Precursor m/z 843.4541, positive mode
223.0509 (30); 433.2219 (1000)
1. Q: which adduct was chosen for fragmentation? [2M+Na]+
2. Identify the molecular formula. C23H30N4O3
3. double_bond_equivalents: 11
4. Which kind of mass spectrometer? Bruker timsTOF Pro 2
5. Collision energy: 60 eV
6. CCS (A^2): 270.4
